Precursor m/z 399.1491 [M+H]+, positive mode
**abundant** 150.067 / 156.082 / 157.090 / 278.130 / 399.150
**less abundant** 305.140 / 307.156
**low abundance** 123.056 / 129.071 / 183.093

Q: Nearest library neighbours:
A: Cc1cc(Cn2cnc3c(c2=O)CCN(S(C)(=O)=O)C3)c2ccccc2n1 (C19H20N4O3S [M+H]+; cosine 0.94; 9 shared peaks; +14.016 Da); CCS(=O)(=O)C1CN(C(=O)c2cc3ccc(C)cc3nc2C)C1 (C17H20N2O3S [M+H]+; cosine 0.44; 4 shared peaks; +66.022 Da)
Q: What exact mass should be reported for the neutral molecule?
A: 398.1413
Q: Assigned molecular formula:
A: C20H22N4O3S
Q: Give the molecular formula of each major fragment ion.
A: 278.130 C17H16N3O+; 157.090 C11H11N+; 150.067 C7H8N3O+
Q: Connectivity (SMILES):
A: CCS(=O)(=O)N1CCc2c(ncn(Cc3cc(C)nc4ccccc34)c2=O)C1
Q: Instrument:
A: Bruker timsTOF Pro 2
Q: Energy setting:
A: 40 eV
Q: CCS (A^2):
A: 190.4
